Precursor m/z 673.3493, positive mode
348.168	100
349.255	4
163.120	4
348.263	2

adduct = [2M+Na]+
neutral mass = 325.1790
formula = C19H23N3O2
rdbe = 10
smiles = C1(NC(=O)Cc2cc(-c3ccccc3)on2)CCN(CC2CC2)C1
name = N-[1-(cyclopropylmethyl)pyrrolidin-3-yl]-2-(5-phenyl-1,2-oxazol-3-yl)acetamide
instrument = Bruker timsTOF Pro 2
collision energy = stepped 20/40/60 eV
ccs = 273.4
